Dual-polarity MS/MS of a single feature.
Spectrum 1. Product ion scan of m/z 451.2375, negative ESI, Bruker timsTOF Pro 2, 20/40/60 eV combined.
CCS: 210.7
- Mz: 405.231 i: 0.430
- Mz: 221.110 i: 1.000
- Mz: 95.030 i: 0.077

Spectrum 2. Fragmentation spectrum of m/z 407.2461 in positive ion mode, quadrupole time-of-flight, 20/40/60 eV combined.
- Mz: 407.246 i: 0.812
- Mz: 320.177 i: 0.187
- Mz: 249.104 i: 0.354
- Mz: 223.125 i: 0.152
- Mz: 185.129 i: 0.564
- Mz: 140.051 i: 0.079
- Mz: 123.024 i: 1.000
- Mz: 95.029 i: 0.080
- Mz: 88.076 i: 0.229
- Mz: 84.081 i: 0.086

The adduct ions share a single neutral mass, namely 406.2393 from 451.2375 as [M+HCOO]-, 406.2388 from 407.2461 as [M+H]+.
1. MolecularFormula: C21H31FN4O3
2. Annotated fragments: from the [M+HCOO]- precursor, 405.231 C21H30FN4O3-; 221.110 C12H14FN2O-; 95.030 C6H4F-
3. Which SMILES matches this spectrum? CC(C)(CNC(=O)N1CCC(NC(=O)c2ccc(F)cc2)CC1)N1CCOCC1
